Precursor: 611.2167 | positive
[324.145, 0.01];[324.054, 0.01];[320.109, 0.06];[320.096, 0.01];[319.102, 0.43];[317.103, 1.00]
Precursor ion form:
[2M+Na]+
Neutral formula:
C15H19ClN2O2
Instrument:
Bruker timsTOF Pro 2
CE:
20/40/60 eV combined
Collision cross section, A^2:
240.5
